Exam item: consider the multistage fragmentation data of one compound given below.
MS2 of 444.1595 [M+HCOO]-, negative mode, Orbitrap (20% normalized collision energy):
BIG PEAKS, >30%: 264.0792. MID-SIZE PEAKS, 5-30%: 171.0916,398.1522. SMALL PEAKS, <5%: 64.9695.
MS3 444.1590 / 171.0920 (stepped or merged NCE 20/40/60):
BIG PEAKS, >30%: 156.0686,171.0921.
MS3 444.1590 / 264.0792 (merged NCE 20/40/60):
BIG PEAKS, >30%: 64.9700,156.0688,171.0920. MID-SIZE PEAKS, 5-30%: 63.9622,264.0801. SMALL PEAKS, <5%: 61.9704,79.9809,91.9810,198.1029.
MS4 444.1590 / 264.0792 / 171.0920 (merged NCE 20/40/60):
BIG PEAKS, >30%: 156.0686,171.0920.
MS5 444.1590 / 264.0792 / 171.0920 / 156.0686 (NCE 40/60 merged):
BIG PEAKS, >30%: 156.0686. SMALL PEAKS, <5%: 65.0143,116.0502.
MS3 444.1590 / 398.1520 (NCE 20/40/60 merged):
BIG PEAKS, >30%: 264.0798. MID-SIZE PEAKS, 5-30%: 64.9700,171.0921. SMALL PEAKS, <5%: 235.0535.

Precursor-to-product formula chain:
C22H26N3O5S-, minus C11H15NO5S gives C11H11N2-
C22H26N3O5S-, minus CH2O2 gives C21H24N3O3S-
Q: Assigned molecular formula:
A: C21H25N3O3S
Q: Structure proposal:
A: c1cnn(C)c1-c1ccc(CCNS(=O)(=O)CCc2ccc(OC)cc2)cc1
